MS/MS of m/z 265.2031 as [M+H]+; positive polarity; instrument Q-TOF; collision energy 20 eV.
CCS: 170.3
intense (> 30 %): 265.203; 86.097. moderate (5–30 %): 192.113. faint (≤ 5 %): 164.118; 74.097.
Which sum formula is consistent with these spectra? C14H24N4O. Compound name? N-(5-cyclopentyl-1H-pyrazol-3-yl)-2-(diethylamino)acetamide. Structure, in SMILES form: C(C(=O)Nc1cc(C2CCCC2)[nH]n1)N(CC)CC.
